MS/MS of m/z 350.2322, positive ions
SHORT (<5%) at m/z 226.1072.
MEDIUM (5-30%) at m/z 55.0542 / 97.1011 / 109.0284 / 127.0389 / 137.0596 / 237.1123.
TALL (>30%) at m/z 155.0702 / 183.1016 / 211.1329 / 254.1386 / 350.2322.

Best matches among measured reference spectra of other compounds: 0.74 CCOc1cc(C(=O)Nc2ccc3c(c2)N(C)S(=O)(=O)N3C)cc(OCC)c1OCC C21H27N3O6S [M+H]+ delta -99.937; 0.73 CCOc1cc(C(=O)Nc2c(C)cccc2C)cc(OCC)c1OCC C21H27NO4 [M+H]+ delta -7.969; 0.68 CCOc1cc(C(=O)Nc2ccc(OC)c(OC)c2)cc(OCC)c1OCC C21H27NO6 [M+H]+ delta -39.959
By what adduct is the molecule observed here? [M+H]+
Formulas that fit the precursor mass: C20H31NO4 (-1.1 ppm), C15H32ClN5O2 (+1.3 ppm), C21H27N5 (-4.9 ppm); 10 CHNOPSFCl formulas within 5 ppm
Formula: C20H31NO4
Output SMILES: CCOc1cc(C(=O)NC2CCCCC2C)cc(OCC)c1OCC
Name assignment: 3,4,5-triethoxy-N-(2-methylcyclohexyl)benzamide
MS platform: Orbitrap ID-X
Energy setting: NCE 30
